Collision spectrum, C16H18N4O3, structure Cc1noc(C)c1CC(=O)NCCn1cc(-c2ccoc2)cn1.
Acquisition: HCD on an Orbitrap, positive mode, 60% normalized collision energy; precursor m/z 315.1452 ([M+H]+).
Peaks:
strong (>30%): 110.0596 68.0491
medium (5-30%): 181.0971 112.0753 44.0492 82.0647 72.0440 69.0331 96.0440
weak (<5%): 140.0704 97.0280 43.0176 135.0550
